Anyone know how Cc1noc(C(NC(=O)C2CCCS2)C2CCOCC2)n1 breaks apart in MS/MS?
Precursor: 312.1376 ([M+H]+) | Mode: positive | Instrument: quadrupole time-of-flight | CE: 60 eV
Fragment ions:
79.055; 2.6 = C6H7+ / 85.011; 5.5 = C4H5S+ / 87.027; 100.0 = C4H7S+ / 97.065; 6.7 = C6H9O+
